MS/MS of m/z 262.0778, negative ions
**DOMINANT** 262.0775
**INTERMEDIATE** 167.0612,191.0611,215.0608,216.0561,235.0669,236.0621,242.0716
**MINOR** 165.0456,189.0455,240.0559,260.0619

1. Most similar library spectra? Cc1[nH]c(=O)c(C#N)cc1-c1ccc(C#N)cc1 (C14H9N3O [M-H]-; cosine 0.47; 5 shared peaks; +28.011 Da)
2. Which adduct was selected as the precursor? [M-H]-
3. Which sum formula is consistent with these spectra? C16H10FN3
4. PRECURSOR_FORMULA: C16H9FN3-
5. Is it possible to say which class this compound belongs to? Pyridoindoles
6. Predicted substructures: benzene ring; pyridine; indole; aryl fluoride
7. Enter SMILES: Fc1ccc(-c2ccc3c(c2)[nH]c2ccncc23)cn1
8. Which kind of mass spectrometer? Orbitrap ID-X, MSn scans merged into one pseudo-MS2
9. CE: merged NCE 20/40/60/75
